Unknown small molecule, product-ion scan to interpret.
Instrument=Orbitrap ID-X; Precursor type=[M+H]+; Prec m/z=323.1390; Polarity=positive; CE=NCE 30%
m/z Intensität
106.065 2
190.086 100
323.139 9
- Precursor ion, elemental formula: C19H19N2O3+
- Formula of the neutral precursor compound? C19H18N2O3
- IHD? 12
- Compound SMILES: COc1cccc2c(=O)cc(C)n(CC(=O)Nc3ccccc3)c12
